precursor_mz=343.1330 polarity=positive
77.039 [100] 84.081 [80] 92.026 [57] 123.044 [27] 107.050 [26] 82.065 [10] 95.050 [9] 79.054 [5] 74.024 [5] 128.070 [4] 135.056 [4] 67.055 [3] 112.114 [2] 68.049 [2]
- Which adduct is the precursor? [M+H]+
- Which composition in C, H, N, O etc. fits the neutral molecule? C15H22N2O5S
- Translate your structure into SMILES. CCOC(=O)N1CCC(NS(=O)(=O)c2ccc(OC)cc2)CC1
- Compound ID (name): ethyl 4-(4-methoxybenzenesulfonamido)piperidine-1-carboxylate
- Which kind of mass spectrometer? Bruker timsTOF Pro 2
- Which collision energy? 60 eV
- CCS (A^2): 173.1
